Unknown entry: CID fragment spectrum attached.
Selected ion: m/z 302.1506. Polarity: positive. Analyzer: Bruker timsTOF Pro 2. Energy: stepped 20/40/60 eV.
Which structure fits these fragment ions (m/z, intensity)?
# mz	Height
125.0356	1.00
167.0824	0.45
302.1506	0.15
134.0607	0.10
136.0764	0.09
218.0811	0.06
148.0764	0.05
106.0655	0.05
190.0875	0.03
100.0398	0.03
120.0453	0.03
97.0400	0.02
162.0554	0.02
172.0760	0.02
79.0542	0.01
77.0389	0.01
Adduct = [M+H]+
Formula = C16H19N3O3
Smiles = CC(C)c1noc(CCC(=O)N2CCOc3ccccc32)n1
Name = 1-(3,4-dihydro-2H-1,4-benzoxazin-4-yl)-3-[3-(propan-2-yl)-1,2,4-oxadiazol-5-yl]propan-1-one
